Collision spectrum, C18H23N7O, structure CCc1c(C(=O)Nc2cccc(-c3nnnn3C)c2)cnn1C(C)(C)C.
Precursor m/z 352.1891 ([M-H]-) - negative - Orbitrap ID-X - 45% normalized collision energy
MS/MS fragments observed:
Mass|Relative|label
95.0611|100|C5H7N2-
151.1236|28|C9H15N2-
131.0486|17|
135.0924|8|C8H11N2-
146.0720|5|C8H8N3-
295.1563|5|
174.0779|3|C8H8N5-
65.0140|3|
117.0454|3|
268.1198|3|
252.0882|3|
238.0727|3|
94.0658|2|C6H8N-
239.0936|2|
